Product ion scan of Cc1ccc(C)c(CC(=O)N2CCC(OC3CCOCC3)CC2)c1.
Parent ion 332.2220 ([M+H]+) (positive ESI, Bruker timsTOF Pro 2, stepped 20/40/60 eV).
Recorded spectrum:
Tall (>30%): 84.081,119.086,332.223 | Medium (5-30%): 91.054,102.091,186.149,188.107,230.154,248.165 | Short (<5%): 67.054,103.054,104.062,117.070,160.113
